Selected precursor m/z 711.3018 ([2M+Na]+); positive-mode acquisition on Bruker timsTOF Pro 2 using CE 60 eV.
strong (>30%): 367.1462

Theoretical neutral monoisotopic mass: 344.1558. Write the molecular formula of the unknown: C19H24N2O2S.
